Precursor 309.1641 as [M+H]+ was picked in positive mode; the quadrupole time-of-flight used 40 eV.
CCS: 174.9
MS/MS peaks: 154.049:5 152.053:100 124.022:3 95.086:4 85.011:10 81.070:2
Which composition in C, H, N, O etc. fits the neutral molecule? C16H24N2O2S. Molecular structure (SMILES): CC(NC(=O)CC1(O)CCCCC1)c1csc(C2CC2)n1.
